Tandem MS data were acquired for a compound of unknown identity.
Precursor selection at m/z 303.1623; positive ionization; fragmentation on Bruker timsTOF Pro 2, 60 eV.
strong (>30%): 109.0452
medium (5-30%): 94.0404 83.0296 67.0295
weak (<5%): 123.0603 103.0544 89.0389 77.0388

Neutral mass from [M+H]+: 303.1623 - 1.0073 = 302.1550 Da.
Accurate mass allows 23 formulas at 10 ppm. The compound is C16H19FN4O (+2.4 ppm, 9 rings plus double bonds).
The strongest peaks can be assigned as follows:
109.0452 C7H6F+, loss of C9H14N4O; fluorobenzyl
94.0404 C4H4N3+, loss of C12H16FNO
The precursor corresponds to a C16H19FN4O species with structure CC(C)C(c1ccc(F)cc1)N(C)C(=O)c1nccnc1N.
